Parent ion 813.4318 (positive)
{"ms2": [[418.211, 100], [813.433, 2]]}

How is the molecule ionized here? [2M+Na]+
Which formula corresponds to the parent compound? C23H29N3O3
What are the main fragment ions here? 418.211 C23H29N3NaO3+
Instrument: Bruker timsTOF Pro 2
CE: 20 eV
CCS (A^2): 278.1
